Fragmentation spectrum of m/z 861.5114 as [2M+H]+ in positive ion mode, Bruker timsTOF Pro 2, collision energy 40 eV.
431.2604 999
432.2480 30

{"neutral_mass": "430.2515", "formula": "C22H34N6OS"}
